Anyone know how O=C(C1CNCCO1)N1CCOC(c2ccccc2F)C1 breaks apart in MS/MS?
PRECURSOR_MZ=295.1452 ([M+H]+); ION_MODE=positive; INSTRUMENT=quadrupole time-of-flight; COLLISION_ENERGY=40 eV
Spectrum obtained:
large, >30%: 86.060	182.099
medium, 5-30%: 109.046	123.061	138.072	164.087	194.098	266.118
small, <5%: 103.055	105.071	118.066	135.061	136.057	137.064	147.061
Ion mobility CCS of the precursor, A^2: 170.6
